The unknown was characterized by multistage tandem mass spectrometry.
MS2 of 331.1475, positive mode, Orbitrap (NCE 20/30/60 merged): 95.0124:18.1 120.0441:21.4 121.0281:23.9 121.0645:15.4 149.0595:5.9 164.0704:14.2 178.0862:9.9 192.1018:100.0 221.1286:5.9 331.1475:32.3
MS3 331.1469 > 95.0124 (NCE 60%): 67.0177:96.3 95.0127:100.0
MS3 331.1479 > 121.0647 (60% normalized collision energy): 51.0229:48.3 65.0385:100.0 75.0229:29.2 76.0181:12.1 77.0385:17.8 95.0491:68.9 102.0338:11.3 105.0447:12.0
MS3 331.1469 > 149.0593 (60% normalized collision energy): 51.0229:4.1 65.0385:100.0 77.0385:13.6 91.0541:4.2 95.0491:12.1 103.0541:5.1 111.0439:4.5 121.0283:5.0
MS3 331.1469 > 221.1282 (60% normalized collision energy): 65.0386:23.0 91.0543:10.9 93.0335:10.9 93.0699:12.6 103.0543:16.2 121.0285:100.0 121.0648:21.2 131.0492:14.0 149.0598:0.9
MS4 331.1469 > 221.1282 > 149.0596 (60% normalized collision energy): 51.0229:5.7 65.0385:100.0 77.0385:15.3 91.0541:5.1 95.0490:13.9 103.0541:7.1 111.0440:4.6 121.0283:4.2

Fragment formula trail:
C18H23N2O2S+ -(C10H14N2OS)-> C8H9O+
C18H23N2O2S+ -(C9H14N2S)-> C9H9O2+
C18H23N2O2S+ -(C6H6S)-> C12H17N2O2+ -(C3H8N2)-> C9H9O2+
{"adduct": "[M+H]+", "formula": "C18H22N2O2S", "smiles": "CCOc1ccccc1C(=O)NCCN1CCc2sccc2C1"}
